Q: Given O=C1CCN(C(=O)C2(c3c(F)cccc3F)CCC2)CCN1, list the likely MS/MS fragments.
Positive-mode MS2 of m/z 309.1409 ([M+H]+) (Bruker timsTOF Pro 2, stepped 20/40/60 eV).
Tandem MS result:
309.1408:4[C16H19F2N2O2+] 167.0676:77[C10H9F2+] 147.0609:3[C10H8F+] 139.0362:6[C8H5F2+] 127.0364:100[C7H5F2+] 119.0303:3 115.0873:7[C5H11N2O+] 98.0608:2[C5H8NO+] 97.0767:4[C5H9N2+] 86.0603:7[C4H8NO+]
